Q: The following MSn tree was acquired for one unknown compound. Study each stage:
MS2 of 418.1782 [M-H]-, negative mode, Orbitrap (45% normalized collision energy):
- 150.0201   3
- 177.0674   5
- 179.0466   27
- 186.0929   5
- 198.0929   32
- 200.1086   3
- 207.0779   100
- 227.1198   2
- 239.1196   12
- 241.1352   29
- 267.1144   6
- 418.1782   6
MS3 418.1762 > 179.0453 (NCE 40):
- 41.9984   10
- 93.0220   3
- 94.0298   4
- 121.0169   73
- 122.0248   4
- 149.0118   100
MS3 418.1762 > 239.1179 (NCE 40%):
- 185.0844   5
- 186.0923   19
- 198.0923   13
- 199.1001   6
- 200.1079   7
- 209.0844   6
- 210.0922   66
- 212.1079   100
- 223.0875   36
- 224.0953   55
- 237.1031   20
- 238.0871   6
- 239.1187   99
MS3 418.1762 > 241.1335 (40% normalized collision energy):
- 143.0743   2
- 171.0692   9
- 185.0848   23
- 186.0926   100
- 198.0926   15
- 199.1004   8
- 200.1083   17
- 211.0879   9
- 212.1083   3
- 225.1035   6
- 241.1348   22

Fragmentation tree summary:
C24H24N3O4- -(C16H17NO)-> C8H7N2O3-
C24H24N3O4- -(C9H9NO3)-> C15H15N2O-
C24H24N3O4- -(C9H7NO3)-> C15H17N2O-
- Formula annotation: C24H25N3O4
- Structural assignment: c1(=O)c2c([nH]c3c(C)cc(C)cc13)CCN(CC(=O)Nc1ccc3c(c1)OCCO3)C2
